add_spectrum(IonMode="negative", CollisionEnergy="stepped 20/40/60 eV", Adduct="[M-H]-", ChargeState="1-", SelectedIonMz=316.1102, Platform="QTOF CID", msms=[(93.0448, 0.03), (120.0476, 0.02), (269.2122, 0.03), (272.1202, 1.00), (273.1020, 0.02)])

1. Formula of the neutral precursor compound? C16H16FN3O3
2. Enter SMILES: O=C(O)Cc1ccc(NC(=O)c2cnn3c2CCCC3)cc1F
